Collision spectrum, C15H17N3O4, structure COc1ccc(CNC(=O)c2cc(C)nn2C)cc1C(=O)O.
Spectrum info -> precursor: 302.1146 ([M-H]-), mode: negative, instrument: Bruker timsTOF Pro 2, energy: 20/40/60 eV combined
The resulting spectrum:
119.0507   22
138.0676   79
213.0910   6
228.1142   100
256.1095   4
258.1251   5
